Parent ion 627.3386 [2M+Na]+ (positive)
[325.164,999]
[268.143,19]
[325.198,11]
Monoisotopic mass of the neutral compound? 302.1743. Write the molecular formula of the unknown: C16H22N4O2. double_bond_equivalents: 8. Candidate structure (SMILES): c1(C)nc(CN2CC3CCCC3(c3nnc(C)o3)C2)c(C)o1. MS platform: Bruker timsTOF Pro 2. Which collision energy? 60 eV. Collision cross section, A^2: 239.8.
